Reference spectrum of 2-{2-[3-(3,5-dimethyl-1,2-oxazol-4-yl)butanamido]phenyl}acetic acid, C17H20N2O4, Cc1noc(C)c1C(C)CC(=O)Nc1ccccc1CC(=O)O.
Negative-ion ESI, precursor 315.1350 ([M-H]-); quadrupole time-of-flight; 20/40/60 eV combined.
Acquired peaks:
106.068 11 | 120.083 4 | 122.058 5 | 123.044 13 | 164.072 17 | 271.147 100
CCS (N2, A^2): 176.0
